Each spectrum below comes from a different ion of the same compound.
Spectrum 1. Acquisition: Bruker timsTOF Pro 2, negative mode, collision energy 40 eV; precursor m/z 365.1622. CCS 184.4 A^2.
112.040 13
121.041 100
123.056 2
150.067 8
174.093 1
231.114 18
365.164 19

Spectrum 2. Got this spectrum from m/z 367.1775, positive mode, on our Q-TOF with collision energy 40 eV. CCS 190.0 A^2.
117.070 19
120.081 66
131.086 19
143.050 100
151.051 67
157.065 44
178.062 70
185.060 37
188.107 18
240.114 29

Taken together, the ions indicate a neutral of 366.1695 from 365.1622 as [M-H]-, 366.1702 from 367.1775 as [M+H]+.
Q: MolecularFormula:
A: C20H22N4O3
Q: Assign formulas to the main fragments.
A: from the [M-H]- precursor, 231.114 C13H15N2O2-; 150.067 C7H8N3O-; 121.041 C6H5N2O-; 112.040 C5H6NO2-
Q: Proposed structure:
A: CN1C(=O)CCC(C(=O)N2CCc3nc[nH]c(=O)c3C2)C1c1ccccc1
